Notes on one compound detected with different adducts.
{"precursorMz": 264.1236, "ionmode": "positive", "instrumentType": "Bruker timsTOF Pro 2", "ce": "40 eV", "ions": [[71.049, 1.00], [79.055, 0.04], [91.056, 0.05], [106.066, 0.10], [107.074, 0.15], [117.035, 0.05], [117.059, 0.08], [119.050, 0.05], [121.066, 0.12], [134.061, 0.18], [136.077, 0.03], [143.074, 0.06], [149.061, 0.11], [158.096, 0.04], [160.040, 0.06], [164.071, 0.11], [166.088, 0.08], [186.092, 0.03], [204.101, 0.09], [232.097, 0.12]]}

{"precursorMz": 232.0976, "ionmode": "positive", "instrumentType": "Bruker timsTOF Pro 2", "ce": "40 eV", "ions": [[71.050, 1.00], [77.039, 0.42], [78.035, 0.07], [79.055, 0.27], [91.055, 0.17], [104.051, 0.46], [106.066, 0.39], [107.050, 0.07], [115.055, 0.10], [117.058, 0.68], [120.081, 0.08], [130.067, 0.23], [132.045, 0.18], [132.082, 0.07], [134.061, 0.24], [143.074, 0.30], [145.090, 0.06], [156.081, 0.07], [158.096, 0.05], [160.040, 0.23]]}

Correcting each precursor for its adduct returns 263.1163 from 264.1236 as [M+H]+; 263.1165 from 232.0976 as [M+H-CH3OH]+.
Formula: C14H17NO4
Fragments: from the [M+H]+ precursor, 232.097 C13H14NO3+, 134.061 C8H8NO+, 121.066 C8H9O+, 107.074 C7H9N+, 71.049 C4H7O+
Smiles: O=C(Nc1cc(C(=O)OC)ccc1C)C1CCCO1
